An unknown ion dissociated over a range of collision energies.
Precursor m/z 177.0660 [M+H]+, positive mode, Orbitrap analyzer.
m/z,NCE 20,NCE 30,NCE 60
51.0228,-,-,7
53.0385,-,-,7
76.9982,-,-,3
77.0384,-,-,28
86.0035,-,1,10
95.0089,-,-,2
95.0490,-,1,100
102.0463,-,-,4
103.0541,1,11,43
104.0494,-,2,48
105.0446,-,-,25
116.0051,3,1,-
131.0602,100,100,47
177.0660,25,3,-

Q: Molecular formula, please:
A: C9H8N2O2
Q: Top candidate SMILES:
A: c12ccccc1n(CC(=O)O)nc2
